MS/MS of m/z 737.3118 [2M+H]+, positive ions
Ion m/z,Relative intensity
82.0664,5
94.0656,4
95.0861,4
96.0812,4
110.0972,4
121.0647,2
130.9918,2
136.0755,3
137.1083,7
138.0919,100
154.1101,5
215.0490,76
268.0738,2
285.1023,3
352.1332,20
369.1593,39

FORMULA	C16H24N4O4S
SMILES	C1CC(NS(=O)(=O)c2cnn(C3CCOCC3)c2)C2(CCC2)NC1=O
INSTRUMENT	Bruker timsTOF Pro 2
COLLISION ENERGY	60 eV
CCS	263.6
